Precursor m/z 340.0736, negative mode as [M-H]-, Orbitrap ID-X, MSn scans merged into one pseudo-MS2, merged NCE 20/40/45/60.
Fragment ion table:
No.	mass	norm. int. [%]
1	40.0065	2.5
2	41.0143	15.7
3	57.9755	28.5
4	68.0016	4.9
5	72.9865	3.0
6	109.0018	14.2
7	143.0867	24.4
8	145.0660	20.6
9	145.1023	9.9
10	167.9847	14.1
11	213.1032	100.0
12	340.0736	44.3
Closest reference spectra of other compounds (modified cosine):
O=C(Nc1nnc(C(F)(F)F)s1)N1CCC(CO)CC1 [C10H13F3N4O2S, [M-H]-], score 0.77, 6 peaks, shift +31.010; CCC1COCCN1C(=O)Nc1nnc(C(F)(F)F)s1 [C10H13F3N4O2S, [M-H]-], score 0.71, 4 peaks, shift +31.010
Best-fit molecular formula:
C15H14F3N3OS
Structure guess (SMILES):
C1CC1(C(=O)Nc1nnc(C(F)(F)F)s1)c1cc(C)cc(C)c1
